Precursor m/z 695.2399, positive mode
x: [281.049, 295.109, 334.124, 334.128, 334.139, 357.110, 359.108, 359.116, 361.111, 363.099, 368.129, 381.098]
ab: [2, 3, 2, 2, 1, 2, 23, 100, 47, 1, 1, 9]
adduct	[2M+Na]+
formula	C17H21ClN2O3
precursor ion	C34H42Cl2N4NaO6+
instrument	Bruker timsTOF Pro 2
collision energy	20 eV
ccs	250.6
